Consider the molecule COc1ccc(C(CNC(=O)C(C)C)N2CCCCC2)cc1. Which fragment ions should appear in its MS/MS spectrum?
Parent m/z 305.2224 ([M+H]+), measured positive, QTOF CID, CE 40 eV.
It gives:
Short, up to 5% | 86.0965 [C5H12N+], 123.0806 [C8H11O+], 135.0684 [C8H9NO+]
Medium, 5 to 30% | 118.0656 [C8H8N+], 121.0650 [C8H9O+]
Tall, over 30% | 150.0918 [C9H12NO+]
